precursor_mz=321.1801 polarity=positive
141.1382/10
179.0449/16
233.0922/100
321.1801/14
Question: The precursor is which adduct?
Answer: [M+H]+
Question: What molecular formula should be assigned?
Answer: C17H24N2O4
Question: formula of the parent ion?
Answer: C17H25N2O4+
Question: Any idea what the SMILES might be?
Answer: CC(C)CCOC1CCN(C(=O)c2ccc(C(=O)O)cn2)CC1
Question: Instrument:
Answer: Orbitrap ID-X
Question: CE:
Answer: NCE 20
